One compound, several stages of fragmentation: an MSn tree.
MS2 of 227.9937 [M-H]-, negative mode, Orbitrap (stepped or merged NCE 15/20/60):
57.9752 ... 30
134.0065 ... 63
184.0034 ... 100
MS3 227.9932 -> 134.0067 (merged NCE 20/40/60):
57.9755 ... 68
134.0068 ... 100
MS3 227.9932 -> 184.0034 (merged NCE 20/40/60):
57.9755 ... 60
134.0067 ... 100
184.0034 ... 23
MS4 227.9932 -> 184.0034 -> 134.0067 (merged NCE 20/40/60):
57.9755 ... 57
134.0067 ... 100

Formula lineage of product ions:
C9H4F2NO2S- -(C2F2O2)-> C7H4NS-
C9H4F2NO2S- -(CO2)-> C8H4F2NS- -(CF2)-> C7H4NS-
Question: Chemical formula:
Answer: C9H5F2NO2S
Question: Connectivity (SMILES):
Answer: O=C(O)C(F)(F)c1nc2ccccc2s1
